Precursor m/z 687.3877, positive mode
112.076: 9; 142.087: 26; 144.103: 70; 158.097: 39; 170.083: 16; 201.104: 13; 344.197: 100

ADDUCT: [2M+H]+
NEUTRAL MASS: 343.1896
FORMULA: C19H25N3O3
RDBE: 9
SMILES: COC(=O)C1CCN(C(=O)NCCc2c[nH]c3c(C)cccc23)CC1
NAME: methyl 1-{[2-(7-methyl-1H-indol-3-yl)ethyl]carbamoyl}piperidine-4-carboxylate
INSTRUMENT: Bruker timsTOF Pro 2
COLLISION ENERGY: 20/40/60 eV combined
CCS: 261.0
